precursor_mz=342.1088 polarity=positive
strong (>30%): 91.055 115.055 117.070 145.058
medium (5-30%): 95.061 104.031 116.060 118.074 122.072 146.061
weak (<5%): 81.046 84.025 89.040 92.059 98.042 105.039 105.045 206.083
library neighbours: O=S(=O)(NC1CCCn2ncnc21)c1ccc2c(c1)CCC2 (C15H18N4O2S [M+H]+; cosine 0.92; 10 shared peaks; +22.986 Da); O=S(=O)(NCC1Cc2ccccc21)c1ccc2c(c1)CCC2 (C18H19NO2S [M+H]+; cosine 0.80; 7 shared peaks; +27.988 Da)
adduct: [M+H]+
formula: C15H17F2N3O2S
fragments: 145.058 C6H7F2N2+
rdbe: 8
smiles: Cn1cc(C(F)F)c(CNS(=O)(=O)C2Cc3ccccc3C2)n1
instrument: Bruker timsTOF Pro 2
collision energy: 60 eV
ccs: 175.6
